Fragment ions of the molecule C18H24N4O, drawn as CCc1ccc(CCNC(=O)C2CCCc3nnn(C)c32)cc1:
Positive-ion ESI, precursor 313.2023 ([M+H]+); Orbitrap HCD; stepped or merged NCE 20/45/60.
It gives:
67.054 8 C5H7+
79.054 4 C6H7+
94.065 5 C6H8N+
95.073 5 C6H9N+
105.070 15 C8H9+
108.081 19 C7H10N+
110.096 15 C7H12N+
133.101 19 C10H13+
136.087 100 C7H10N3+
137.095 42 C7H11N3+
164.082 19 C8H10N3O+
313.202 90 C18H25N4O+
